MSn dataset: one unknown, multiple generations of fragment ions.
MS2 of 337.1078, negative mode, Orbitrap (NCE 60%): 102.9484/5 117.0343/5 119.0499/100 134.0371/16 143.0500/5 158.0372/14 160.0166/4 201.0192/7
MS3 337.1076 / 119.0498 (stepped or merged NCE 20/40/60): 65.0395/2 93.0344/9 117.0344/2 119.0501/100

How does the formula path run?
C20H17O5-, minus C12H10O4 gives C8H7O-
{"adduct": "[M-H]-", "formula": "C20H18O5", "np_class": "Shikimates and Phenylpropanoids / Diarylheptanoids", "name": "Demethoxycurcumin", "smiles": "COc1cc(C=CC(=O)CC(=O)C=Cc2ccc(O)cc2)ccc1O", "main_genus": "Curcuma"}
